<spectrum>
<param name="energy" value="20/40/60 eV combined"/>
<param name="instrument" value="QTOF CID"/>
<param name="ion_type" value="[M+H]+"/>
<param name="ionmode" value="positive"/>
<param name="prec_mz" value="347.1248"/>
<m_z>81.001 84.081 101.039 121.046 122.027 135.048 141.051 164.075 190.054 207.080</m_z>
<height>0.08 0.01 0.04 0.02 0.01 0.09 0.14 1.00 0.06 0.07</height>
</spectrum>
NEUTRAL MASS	346.1163
PRECURSOR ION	C15H21F2N2O3S+
FRAGMENTS	190.054 C7H12NO3S+; 164.075 C6H14NO2S+; 141.051 C8H7F2+; 135.048 C5H11O2S+; 81.001 CH5O2S+
FORMULA	C15H20F2N2O3S
RDBE	6
GROUPS	urea; benzene ring; aryl fluoride
SMILES	CC1CN(C(=O)NC(C)c2cccc(F)c2F)CCS(=O)(=O)C1
